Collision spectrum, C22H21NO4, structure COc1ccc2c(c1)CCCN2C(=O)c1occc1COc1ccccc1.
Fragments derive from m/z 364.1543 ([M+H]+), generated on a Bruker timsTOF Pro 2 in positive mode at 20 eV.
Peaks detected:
- tall, > 30 %: 242.1184,270.1135
- medium, 5–30 %: 214.1234,364.1550
- short, ≤ 5 %: 162.0920,190.0869
Collision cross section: 189.1
